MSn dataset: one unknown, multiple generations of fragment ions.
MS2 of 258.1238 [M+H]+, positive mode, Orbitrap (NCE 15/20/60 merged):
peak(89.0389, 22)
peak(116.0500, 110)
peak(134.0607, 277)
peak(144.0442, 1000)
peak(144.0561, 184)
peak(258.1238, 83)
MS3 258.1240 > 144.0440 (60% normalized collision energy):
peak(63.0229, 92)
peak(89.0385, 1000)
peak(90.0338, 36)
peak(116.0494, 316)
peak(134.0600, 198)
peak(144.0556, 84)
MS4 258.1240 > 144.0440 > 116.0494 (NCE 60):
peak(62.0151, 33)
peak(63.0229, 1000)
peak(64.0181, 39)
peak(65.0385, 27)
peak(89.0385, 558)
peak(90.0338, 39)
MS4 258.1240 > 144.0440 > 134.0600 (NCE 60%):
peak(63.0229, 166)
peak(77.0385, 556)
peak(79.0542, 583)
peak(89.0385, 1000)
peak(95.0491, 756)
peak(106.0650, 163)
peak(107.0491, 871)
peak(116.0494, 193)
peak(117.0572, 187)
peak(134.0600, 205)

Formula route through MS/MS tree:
C14H16N3O2+ -(C5H10N2O)-> C9H6NO+ -(CO)-> C8H6N+
{"formula": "C14H15N3O2", "smiles": "O=C1CN(C(=O)c2ccc3cc[nH]c3c2)CCCN1"}
